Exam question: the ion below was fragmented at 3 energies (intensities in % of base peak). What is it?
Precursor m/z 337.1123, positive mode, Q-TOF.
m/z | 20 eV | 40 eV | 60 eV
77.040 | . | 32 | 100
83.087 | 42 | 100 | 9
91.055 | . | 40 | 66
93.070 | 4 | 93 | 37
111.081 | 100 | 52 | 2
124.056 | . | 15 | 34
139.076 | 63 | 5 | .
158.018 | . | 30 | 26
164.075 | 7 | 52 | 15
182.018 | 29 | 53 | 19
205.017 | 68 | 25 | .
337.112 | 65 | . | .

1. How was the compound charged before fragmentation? [M+H]+
2. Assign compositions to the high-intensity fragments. 111.081 C7H11O+; 93.070 C7H9+; 91.055 C7H7+; 83.087 C6H11+
3. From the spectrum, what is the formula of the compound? C17H18ClFN2O2
4. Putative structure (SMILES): Fc1cccc(Cl)c1CCc1noc(C23CCCC2OCC3)n1
